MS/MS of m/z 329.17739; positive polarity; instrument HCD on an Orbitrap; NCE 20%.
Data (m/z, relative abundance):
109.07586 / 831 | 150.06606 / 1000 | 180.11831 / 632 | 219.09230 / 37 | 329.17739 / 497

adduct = [M+H]+
formula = C18H21FN4O
fragments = 180.11831 C11H15FN+; 150.06606 C7H8N3O+; 109.07586 C6H9N2+
smiles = CCc1ncc(NC(=O)N2CCC(Cc3ccc(F)cc3)C2)cn1
name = N-(2-ethylpyrimidin-5-yl)-3-[(4-fluorophenyl)methyl]pyrrolidine-1-carboxamide
